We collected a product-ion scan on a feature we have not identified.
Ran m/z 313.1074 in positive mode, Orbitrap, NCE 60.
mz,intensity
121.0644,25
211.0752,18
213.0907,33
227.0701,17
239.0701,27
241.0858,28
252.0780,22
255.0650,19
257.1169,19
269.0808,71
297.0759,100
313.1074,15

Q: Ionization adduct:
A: [M+H]+
Q: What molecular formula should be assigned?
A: C18H16O5
Q: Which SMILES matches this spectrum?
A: COc1ccc(-c2coc3cc(OC)c(OC)cc3c2=O)cc1
Q: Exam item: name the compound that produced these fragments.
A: 4',6,7-Trimethoxyisoflavone
